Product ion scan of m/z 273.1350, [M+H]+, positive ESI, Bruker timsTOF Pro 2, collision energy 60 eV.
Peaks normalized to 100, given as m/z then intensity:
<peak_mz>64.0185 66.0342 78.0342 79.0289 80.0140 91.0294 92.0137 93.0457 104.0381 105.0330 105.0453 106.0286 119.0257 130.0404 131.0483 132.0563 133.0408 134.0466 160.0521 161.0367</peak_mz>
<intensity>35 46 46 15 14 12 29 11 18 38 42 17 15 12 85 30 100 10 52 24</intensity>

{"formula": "C14H16N4O2", "smiles": "Cc1noc2ncc(-c3nnc(CC(C)(C)C)o3)cc12", "name": "2-(2,2-dimethylpropyl)-5-{3-methyl-[1,2]oxazolo[5,4-b]pyridin-5-yl}-1,3,4-oxadiazole"}
